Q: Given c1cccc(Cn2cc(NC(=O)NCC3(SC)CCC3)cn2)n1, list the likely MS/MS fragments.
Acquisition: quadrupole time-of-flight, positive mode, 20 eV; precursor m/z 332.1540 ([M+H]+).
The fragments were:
strong (>30%): 115.058 175.099 201.078 284.152 332.155
medium (5-30%): 84.081 218.104
CCS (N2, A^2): 186.5
